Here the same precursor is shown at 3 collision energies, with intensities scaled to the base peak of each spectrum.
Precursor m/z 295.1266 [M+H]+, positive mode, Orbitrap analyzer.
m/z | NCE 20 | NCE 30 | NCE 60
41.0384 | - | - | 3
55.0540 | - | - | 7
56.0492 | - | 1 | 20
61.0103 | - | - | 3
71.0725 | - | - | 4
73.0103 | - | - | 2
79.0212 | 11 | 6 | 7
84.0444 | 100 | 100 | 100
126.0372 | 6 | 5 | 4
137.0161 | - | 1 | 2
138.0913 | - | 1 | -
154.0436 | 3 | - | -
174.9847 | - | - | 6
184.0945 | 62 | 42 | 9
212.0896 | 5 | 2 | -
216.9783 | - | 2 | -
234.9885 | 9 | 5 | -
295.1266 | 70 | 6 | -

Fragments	184.0945 C7H13F3NO+; 84.0444 C4H6NO+; 56.0492 C3H6N+
Formula	C12H17F3N2O3
Smiles	CC1(C)CN(C(=O)C2CCC(=O)N2)CC(C(F)(F)F)O1
